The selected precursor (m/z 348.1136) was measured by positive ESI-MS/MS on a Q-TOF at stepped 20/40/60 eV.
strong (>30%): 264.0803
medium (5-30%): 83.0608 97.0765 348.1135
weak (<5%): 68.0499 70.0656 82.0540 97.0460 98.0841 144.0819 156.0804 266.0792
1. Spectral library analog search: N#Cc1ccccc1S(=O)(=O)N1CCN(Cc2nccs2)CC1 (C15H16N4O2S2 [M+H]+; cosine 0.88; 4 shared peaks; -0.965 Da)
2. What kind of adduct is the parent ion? [M+H]+
3. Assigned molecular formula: C15H17N5O3S
4. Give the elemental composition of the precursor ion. C15H18N5O3S+
5. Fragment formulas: 264.0803 C12H14N3O2S+; 97.0765 C5H9N2+; 83.0608 C4H7N2+
6. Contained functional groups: tertiary amine; nitrile; sulfonamide; benzene ring; piperazine
7. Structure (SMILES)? Cc1nc(CN2CCN(S(=O)(=O)c3cccc(C#N)c3)CC2)no1
